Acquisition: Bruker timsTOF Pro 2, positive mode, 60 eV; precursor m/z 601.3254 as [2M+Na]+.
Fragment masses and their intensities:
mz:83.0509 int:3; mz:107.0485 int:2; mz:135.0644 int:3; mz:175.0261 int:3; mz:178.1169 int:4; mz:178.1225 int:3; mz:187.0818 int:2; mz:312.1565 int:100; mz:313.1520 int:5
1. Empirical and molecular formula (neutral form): C17H23NO3
2. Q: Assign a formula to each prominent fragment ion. 312.1565 C17H23NNaO3+
3. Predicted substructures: amide; phenol; benzene ring
4. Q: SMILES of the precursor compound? CC1(C)C(NC(=O)Cc2ccccc2O)C2CCCOC21
